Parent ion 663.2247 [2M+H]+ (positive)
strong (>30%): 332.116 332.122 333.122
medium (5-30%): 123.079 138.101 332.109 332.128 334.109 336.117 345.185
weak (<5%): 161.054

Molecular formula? C15H17N5O2S
Index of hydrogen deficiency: 10
Structure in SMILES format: Cn1cnnc1C1CCCN(S(=O)(=O)c2ccc(C#N)cc2)C1
Which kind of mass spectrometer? Bruker timsTOF Pro 2
Collision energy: 60 eV
CCS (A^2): 248.1
